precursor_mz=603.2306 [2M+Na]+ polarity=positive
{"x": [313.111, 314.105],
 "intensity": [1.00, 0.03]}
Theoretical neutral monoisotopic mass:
290.1201
MolecularFormula:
C14H18N4OS
Which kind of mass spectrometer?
Bruker timsTOF Pro 2
Which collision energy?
20 eV
Collision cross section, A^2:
254.7
